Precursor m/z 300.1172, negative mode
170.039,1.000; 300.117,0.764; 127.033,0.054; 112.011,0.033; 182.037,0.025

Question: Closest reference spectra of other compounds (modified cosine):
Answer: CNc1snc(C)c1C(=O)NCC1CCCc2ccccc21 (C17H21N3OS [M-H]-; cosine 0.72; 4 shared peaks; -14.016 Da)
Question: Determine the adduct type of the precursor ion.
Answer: [M-H]-
Question: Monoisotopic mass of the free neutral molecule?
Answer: 301.1249
Question: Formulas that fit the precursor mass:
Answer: C16H19N3OS (-1.4 ppm), C10H22Cl2FN5 (+2.8 ppm), C9H16FN9S (+3.8 ppm), C12H19N3O6 (-9.7 ppm); 32 CHNOPSFCl formulas within 10 ppm
Question: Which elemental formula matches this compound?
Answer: C16H19N3OS
Question: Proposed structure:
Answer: c1cccc(C2CCN(C(=O)c3c(C)nsc3NC)C2)c1
Question: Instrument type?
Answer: Bruker timsTOF Pro 2
Question: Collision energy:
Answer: 20 eV
Question: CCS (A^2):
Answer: 173.5
